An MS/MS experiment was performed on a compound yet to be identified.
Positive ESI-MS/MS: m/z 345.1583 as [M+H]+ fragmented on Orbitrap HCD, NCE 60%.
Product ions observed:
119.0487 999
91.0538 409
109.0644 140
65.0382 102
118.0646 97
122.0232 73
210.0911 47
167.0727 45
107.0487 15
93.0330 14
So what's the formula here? C22H20N2O2
Inferred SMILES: N1=C(c2ccc(C)cc2)CC(c2ccco2)N1C(=O)c1ccccc1C
